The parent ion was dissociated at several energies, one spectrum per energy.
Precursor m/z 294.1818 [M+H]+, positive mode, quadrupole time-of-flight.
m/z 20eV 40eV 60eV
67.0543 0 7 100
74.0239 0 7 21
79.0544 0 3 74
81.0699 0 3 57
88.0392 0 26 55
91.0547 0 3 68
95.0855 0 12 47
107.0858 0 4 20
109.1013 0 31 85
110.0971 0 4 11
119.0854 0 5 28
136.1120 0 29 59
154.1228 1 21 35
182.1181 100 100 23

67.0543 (C5H7+) becomes the base peak at high energy, while 182.1181 (C10H16NO2+) holds that role at low energy.
Question: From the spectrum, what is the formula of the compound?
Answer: C15H23N3O3
Question: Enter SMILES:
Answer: CCCc1noc(CN2C(C(=O)O)CC3CCCCC32)n1
Question: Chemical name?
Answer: 1-[(3-propyl-1,2,4-oxadiazol-5-yl)methyl]-octahydro-1H-indole-2-carboxylic acid
